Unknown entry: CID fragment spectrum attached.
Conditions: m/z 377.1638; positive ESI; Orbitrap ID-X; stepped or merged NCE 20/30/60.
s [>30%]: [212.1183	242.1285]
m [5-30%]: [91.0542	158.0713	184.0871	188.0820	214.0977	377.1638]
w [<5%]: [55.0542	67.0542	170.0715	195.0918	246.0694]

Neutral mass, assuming [M+H]+: 377.1638 - 1.0073 = 376.1565 Da.
formula_candidates=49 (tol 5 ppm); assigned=C18H24N4O3S; error=-1.0 ppm; rdbe=9
With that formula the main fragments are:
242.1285 C14H16N3O+, loss of C4H9NO2S
214.0977 C12H12N3O+, loss of C6H13NO2S
212.1183 C13H14N3+, loss of C5H11NO3S
195.0918 C13H11N2+, loss of C5H14N2O3S
188.0820 C10H10N3O+, loss of C8H15NO2S
184.0871 C11H10N3+, loss of C7H15NO3S
158.0713 C9H8N3+, loss of C9H17NO3S
Answer: N-(1-{3-cyano-5H,7H,8H-pyrano[4,3-b]pyridin-2-yl}piperidin-3-yl)-N-methylcyclopropanesulfonamide; C18H24N4O3S; CN(C1CCCN(c2nc3c(cc2C#N)COCC3)C1)S(=O)(=O)C1CC1
